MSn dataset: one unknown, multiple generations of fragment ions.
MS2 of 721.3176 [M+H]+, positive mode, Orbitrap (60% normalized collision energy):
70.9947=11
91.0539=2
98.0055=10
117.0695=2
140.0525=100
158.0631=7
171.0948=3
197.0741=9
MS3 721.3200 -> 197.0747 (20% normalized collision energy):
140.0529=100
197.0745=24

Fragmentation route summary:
C37H49N6O5S2+ -(C28H36N4O4S)-> C9H13N2OS+
Provide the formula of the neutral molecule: C37H48N6O5S2
Suggested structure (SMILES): CC(C)c1nc(CN(C)C(=O)NC(C(=O)NC(Cc2ccccc2)CC(O)C(Cc2ccccc2)NC(=O)OCc2cncs2)C(C)C)cs1
Library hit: ritonavir
